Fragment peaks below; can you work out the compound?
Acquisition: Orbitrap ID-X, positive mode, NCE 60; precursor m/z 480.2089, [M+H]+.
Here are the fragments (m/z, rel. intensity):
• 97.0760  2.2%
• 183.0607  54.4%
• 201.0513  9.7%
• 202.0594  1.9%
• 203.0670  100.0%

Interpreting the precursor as [M+H]+ gives M = 480.2089 - 1.0073, i.e. 479.2016 Da.
115 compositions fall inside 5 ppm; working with C27H27F2N3O3 (-0.9 ppm; RDBE 15).
Formulas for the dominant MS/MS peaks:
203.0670 C13H9F2+, loss of C14H19N3O3
201.0513 C13H7F2+, loss of C14H21N3O3
183.0607 C13H8F+, loss of C14H20FN3O3
The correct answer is methyl 2-[({4-[bis(4-fluorophenyl)methyl]-1-piperazinyl}acetyl)amino]benzoate, C27H27F2N3O3, SMILES COC(=O)c1ccccc1NC(=O)CN1CCN(C(c2ccc(F)cc2)c2ccc(F)cc2)CC1.
